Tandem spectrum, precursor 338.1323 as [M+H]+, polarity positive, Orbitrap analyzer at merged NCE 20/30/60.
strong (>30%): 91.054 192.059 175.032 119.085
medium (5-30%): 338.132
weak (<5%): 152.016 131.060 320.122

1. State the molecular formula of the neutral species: C19H19N3OS
2. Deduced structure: CCC(C(=O)NCc1nccnc1-c1cccs1)c1ccccc1
